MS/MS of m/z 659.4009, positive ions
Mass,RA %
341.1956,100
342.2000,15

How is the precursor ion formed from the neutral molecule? [2M+Na]+
Which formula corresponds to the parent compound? C17H26N4O2
Precursor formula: C34H52N8NaO4+
Instrument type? Bruker timsTOF Pro 2
Energy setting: 40 eV
Collision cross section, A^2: 252.1
